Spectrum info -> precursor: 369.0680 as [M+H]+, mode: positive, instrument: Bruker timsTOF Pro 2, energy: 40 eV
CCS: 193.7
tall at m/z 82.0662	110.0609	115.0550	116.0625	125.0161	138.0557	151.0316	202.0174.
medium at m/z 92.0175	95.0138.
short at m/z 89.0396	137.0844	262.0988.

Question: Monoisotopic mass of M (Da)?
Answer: 368.0598
Question: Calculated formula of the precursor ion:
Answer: C16H18ClN2O4S+
Question: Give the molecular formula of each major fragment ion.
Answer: 202.0174 C7H8NO4S+; 151.0316 C9H8Cl+; 138.0557 C7H8NO2+; 116.0625 C9H8+; 110.0609 C6H8NO+
Question: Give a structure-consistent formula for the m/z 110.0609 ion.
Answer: C6H8NO+
Question: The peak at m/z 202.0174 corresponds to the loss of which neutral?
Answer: C9H10ClN
Question: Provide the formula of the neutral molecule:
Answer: C16H17ClN2O4S
Question: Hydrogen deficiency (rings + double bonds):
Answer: 9
Question: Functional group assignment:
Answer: amide; sulfonamide; benzene ring; furan; aryl chloride
Question: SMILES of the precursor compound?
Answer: CN(C)S(=O)(=O)c1ccc(C(=O)NC2CC2c2ccc(Cl)cc2)o1
